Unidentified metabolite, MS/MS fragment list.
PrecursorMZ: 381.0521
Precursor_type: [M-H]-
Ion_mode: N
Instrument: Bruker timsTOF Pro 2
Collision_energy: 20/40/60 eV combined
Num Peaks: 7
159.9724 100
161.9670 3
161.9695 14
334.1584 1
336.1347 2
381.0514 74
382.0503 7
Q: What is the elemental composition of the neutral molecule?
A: C16H16Cl2N4O3
Q: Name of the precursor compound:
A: N-(2,3-dichlorophenyl)-2-[3-(3-methyl-1,2,4-oxadiazol-5-yl)piperidin-1-yl]-2-oxoacetamide
Q: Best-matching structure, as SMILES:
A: Cc1noc(C2CCCN(C(=O)C(=O)Nc3cccc(Cl)c3Cl)C2)n1
